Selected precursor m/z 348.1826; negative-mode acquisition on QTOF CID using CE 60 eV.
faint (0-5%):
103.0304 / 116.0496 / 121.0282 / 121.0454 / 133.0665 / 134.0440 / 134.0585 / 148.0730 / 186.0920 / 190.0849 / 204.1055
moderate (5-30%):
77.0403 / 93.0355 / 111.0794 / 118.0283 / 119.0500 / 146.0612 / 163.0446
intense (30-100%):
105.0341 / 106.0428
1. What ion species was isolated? [M-H]-
2. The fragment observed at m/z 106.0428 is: C7H6O-
3. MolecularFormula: C19H27NO5
4. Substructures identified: carboxylic acid, methoxy, tertiary amine, benzene ring, morpholine
5. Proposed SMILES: COc1ccc(C(=O)O)cc1CN1CCOCC1CC1CCOCC1
6. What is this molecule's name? 4-methoxy-3-({3-[(oxan-4-yl)methyl]morpholin-4-yl}methyl)benzoic acid
